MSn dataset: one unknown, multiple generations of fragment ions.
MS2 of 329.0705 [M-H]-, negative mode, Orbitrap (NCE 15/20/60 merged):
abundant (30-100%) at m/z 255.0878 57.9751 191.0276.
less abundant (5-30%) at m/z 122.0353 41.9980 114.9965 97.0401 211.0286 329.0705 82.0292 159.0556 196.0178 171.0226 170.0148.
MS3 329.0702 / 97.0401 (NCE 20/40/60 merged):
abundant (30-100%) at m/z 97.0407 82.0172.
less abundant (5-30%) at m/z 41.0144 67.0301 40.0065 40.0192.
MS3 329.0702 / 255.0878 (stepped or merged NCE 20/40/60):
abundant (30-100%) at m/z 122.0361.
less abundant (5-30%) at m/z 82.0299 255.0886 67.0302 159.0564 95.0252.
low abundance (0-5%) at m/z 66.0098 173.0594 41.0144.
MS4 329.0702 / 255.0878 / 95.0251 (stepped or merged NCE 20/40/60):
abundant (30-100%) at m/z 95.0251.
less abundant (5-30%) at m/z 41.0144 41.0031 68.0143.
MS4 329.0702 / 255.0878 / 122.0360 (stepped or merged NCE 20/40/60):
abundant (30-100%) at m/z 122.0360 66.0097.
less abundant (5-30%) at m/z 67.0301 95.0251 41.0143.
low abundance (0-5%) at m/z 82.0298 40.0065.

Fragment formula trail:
C15H13N4O3S-, minus C11H8N2O2S gives C4H5N2O-
Question: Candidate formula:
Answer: C15H14N4O3S
Question: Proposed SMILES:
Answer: C(=O)(CSc1nnc(Cc2ccccc2)o1)Nc1cc(C)on1
